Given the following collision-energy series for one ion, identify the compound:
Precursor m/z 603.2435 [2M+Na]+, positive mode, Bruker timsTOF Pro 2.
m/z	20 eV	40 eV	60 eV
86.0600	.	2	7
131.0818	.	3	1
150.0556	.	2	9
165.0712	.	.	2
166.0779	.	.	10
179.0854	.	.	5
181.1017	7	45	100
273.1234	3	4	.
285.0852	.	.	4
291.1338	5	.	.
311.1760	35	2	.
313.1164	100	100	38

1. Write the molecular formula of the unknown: C15H18N2O4
2. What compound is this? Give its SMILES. C1(C(=O)O)CC1C1CC1NC(=O)c1coc(C2CCC2)n1
